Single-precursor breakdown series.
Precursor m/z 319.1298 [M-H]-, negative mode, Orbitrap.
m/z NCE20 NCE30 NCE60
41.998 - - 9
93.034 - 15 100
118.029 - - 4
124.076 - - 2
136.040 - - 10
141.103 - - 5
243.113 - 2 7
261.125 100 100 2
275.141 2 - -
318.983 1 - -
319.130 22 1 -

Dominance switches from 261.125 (C14H17N2O3-) to 93.034 (C6H5O-) across the collision energy range.
Q: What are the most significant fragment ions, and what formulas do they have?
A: 261.125 C14H17N2O3-; 136.040 C7H6NO2-; 93.034 C6H5O-
Q: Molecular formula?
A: C16H20N2O5
Q: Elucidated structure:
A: O(CC(=O)O)c1ccc(C(=O)NC2CCCC(C(N)=O)C2)cc1
